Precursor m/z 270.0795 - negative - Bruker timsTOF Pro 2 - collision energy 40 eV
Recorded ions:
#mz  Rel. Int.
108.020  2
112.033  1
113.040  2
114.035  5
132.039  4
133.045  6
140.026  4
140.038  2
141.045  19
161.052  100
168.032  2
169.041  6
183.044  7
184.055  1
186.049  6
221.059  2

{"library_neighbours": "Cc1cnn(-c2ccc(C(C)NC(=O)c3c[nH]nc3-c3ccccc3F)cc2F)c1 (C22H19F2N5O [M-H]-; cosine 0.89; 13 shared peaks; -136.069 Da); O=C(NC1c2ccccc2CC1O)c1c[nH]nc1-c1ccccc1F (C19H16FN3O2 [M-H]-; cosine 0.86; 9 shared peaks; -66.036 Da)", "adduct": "[M-H]-", "neutral_mass": "271.0869", "candidate_formulas": "C13H10FN5O (-0.6 ppm), C10H16F3NO2S (+5.1 ppm), C7H15ClFN5O3 (+7.5 ppm), C15H13NO4 (+8.6 ppm), C13H15F2NOS (+9.4 ppm); 24 CHNOPSFCl formulas within 10 ppm", "formula": "C13H10FN5O", "rdbe": "11", "smiles": "O=C(Nc1cn[nH]c1)c1c[nH]nc1-c1ccccc1F"}
